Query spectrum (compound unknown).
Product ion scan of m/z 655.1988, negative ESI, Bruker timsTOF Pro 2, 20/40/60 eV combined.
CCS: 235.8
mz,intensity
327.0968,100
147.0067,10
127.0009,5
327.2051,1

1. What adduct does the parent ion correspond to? [2M-H]-
2. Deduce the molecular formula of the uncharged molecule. C15H15F3N2O3
3. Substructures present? amide, phenol, benzene ring, aryl fluoride
4. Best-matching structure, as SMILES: Cc1noc(C)c1CCCNC(=O)c1cc(F)c(F)c(O)c1F
5. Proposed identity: N-[3-(3,5-dimethyl-1,2-oxazol-4-yl)propyl]-2,4,5-trifluoro-3-hydroxybenzamide
